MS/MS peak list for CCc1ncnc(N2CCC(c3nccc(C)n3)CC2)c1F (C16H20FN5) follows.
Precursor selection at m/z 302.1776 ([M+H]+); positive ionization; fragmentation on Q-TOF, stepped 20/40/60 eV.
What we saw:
strong (30-100%): 161.108 [C10H13N2+]; 302.178 [C16H21FN5+]. medium (5-30%): 132.069; 133.076 [C8H9N2+]; 145.076 [C9H9N2+]; 146.084. weak (0-5%): 118.053; 131.061 [C8H7N2+]; 154.078 [C7H9FN3+]; 159.092 [C10H11N2+].
